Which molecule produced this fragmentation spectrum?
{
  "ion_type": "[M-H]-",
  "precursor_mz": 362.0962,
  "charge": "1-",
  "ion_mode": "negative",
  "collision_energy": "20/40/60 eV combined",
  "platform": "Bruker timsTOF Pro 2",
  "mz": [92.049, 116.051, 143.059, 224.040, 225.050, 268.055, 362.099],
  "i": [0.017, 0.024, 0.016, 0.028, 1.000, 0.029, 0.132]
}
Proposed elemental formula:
C20H17N3O2S
Annotated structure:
c1ccc(-n2cc(C(=O)NCCc3ccco3)c(-c3cccs3)n2)cc1
